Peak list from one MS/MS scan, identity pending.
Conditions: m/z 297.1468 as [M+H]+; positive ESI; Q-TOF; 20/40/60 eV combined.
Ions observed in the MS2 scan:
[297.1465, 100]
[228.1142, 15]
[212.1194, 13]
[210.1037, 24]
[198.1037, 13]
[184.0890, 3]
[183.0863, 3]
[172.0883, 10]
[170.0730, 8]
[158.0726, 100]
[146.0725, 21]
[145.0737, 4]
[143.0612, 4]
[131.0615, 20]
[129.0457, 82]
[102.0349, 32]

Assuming [M+H]+, subtracting the adduct gives 297.1468 - 1.0073 = 296.1395 Da for the neutral.
Accurate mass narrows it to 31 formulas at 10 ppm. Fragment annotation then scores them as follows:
C12H17FN6O2 -0.6 ppm, 95%
C7H18ClFN10 +2.3 ppm, 83%
C13H21N4O2P -2.3 ppm, 78%
C15H16N6O +3.3 ppm, 98%
C12H20N6OS -8.1 ppm, 77%
C15H16N6O explains the most fragment signal, so it is taken as the formula (+3.3 ppm, 11 rings plus double bonds).
Explaining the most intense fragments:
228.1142 C13H14N3O+, loss of C2H3N3
212.1194 C13H14N3+, loss of C2H3N3O
210.1037 C13H12N3+, loss of C2H5N3O
198.1037 C12H12N3+, loss of C3H5N3O
172.0883 C10H10N3+, loss of C5H7N3O
158.0726 C9H8N3+, loss of C6H9N3O
146.0725 C8H8N3+, loss of C7H9N3O
131.0615 C8H7N2+, loss of C7H10N4O
129.0457 C8H5N2+, loss of C7H12N4O
Pieces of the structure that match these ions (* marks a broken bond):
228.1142 *CC1(O)CCN(c2cnc3ccccc3n2)C1
212.1194 *CC1(*)CCN(c2cnc3ccccc3n2)C1
210.1037 *CC1(*)CCN(c2cnc3ccccc3n2)C1
198.1037 *C1(*)CCN(c2cnc3ccccc3n2)C1
Matched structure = 1-(quinoxalin-2-yl)-3-[(1H-1,2,3-triazol-1-yl)methyl]pyrrolidin-3-ol, C15H16N6O, OC1(Cn2ccnn2)CCN(c2cnc3ccccc3n2)C1
